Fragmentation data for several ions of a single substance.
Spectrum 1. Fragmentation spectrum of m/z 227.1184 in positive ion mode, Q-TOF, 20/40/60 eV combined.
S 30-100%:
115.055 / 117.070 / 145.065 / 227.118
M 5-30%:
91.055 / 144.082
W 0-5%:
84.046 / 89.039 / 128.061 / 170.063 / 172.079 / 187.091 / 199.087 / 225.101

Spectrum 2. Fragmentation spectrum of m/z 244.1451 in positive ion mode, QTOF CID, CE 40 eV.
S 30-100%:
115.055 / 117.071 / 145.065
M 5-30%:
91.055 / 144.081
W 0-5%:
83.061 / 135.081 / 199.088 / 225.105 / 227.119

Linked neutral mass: 243.1377 from 227.1184 as [M+H-NH3]+, 243.1378 from 244.1451 as [M+H]+
Molecular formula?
C14H17N3O
Fragmentation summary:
from the [M+H]+ precursor, 227.119 C14H15N2O+, 117.071 C9H9+, 115.055 C9H7+, 91.055 C7H7+
Annotated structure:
NCCCc1noc(-c2ccc3c(c2)CCC3)n1
